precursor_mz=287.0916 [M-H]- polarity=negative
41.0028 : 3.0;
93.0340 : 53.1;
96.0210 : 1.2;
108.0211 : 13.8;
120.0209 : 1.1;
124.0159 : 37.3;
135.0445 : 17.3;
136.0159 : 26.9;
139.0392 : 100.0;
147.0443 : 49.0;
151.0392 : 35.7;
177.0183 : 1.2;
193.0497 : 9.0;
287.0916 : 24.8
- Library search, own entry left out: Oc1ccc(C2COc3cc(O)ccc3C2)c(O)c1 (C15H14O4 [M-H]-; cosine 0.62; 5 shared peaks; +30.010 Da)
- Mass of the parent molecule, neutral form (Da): 288.0998
- Elemental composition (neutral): C16H16O5
- Total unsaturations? 9
- Which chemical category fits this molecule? Phenylpropanoids and polyketides / Linear 1,3-diarylpropanoids
- Key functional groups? ketone; phenol; methoxy; benzene ring
- Identity: Loureirin D
- What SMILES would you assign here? COc1cc(O)cc(O)c1CCC(=O)c1ccc(O)cc1
- What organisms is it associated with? Dracaena cochinchinensis
- Instrument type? Orbitrap ID-X
- Which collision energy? NCE 20/30/60 merged
